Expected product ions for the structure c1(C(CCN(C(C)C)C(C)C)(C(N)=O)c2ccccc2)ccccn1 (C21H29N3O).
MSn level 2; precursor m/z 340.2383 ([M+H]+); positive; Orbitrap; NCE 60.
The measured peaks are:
INTENSE (above 30% of base peak): 194.097 [C14H12N+], 195.105 [C14H13N+]
MODERATE (5-30%): 118.065 [C8H8N+]
FAINT (below 5%): 167.073 [C12H9N+], 196.112 [C14H14N+], 221.108 [C15H13N2+], 239.119 [C15H15N2O+]
